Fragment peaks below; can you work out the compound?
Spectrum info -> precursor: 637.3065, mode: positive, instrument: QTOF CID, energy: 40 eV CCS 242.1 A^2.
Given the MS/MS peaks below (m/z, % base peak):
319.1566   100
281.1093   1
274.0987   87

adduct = [2M+H]+
formula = C16H19FN4O2
smiles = Cc1ccc(C(=O)N(C)C)cc1NC(=O)c1cnn(CCF)c1
